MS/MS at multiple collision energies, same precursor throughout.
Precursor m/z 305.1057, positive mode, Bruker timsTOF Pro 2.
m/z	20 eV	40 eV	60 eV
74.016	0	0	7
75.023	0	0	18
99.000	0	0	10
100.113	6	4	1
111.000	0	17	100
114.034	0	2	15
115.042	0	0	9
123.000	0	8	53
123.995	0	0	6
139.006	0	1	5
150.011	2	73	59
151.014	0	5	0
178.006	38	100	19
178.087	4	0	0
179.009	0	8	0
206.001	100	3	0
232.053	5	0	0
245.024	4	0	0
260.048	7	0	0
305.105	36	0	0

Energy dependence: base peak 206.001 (C10H5ClNO2+) at low CE -> 111.000 (C6H4Cl+) at high CE.
{"adduct": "[M+H]+", "fragments": "206.001 C10H5ClNO2+, 178.006 C9H5ClNO+, 150.011 C8H5ClN+, 114.034 C8H4N+, 111.000 C6H4Cl+, 75.023 C6H3+", "formula": "C16H17ClN2O2", "smiles": "C=C(C)CN(CC)C(=O)c1conc1-c1ccc(Cl)cc1"}
